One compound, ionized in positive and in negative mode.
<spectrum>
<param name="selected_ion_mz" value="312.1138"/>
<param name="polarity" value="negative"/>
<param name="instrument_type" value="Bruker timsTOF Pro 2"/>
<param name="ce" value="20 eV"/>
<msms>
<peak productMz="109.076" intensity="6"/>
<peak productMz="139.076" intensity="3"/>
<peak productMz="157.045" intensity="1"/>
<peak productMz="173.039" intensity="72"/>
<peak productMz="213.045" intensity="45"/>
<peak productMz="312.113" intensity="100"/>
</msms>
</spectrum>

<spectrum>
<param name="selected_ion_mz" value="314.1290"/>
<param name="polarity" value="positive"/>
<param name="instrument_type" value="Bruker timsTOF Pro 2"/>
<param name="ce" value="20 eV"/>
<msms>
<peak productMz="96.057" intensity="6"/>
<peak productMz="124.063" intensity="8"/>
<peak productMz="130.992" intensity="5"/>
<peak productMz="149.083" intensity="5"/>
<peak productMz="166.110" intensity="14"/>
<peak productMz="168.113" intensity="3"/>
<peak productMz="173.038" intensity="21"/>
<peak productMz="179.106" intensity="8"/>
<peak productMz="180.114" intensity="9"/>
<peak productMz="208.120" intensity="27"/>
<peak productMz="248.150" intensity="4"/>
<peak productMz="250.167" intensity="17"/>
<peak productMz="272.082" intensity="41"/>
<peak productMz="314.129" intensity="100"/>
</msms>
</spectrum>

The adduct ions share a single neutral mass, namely 313.1211 from 312.1138 as [M-H]-; 313.1217 from 314.1290 as [M+H]+.
1. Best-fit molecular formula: C12H19N5O3S
2. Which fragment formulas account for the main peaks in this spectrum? from the [M+H]+ precursor, 272.082 C9H14N5O3S+; 173.038 C6H9N2O2S+; 130.992 C3H3N2O2S+; 96.057 C4H6N3+
3. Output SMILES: c1c(S(=O)(=O)Nc2noc(C(C)(C)C)n2)cnn1C(C)C
